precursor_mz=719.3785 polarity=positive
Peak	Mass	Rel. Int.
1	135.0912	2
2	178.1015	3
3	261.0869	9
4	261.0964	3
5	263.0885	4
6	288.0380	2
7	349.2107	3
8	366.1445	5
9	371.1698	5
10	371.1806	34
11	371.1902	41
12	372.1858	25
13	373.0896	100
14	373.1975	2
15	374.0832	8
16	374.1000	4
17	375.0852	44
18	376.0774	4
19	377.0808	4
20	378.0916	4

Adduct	[2M+Na]+
Formula	C21H24N4O
Smiles	Cn1cc(C2CCN(C(=O)NCCc3ccc4ccccc4c3)C2)cn1
Instrument	Bruker timsTOF Pro 2
Collision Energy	60 eV
Ccs	254.5
